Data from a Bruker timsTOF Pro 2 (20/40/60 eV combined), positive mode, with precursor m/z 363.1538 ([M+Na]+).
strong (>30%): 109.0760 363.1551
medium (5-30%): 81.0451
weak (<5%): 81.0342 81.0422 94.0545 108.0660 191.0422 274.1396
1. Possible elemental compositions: C17H20N6O2 (-0.6 ppm), C15H30FO3PS (+2.5 ppm), C16H33ClOS2 (-4.6 ppm), C19H26F2OS (-7.8 ppm), C16H27ClF2O3 (+8.5 ppm); 45 CHNOPSFCl formulas within 10 ppm
2. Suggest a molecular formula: C17H20N6O2
3. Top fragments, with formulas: 109.0760 C6H9N2+, 81.0451 C4H5N2+
4. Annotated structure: Cc1cc(C)nc(-n2cc(C(=O)OCCCn3cccn3)c(C)n2)n1
